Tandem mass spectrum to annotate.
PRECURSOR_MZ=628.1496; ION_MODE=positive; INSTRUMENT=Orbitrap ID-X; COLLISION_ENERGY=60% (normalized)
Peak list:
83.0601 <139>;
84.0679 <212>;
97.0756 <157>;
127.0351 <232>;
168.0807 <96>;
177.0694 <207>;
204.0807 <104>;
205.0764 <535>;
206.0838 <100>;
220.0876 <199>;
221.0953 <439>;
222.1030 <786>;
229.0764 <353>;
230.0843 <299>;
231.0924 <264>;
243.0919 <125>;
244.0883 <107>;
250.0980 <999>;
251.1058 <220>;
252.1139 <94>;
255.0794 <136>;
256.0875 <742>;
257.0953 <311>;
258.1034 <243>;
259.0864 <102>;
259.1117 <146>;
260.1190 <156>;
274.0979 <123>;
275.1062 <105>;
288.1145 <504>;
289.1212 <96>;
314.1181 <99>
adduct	[M+H]+
formula	C29H27F2N5O5S2
smiles	c1cnc2ccc(-c3cnc(OC)c(NS(=O)(=O)c4ccc(F)cc4F)c3)cc2c1C#CCN1CCN(S(C)(=O)=O)CC1
